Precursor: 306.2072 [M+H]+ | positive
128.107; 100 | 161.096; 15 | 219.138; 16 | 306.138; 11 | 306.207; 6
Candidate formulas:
C11H27N7OS (+0.5 ppm), C15H28FNO4 (-1.0 ppm), C18H27NO3 (+2.7 ppm); 4 CHNOPSFCl formulas within 5 ppm
What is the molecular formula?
C18H27NO3
Moieties:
ester, tertiary amine, benzene ring, morpholine
2D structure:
CC(CN1CCOCC1)OC(=O)c1ccc(C(C)(C)C)cc1
Instrument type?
Orbitrap ID-X
Collision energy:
30% (normalized)
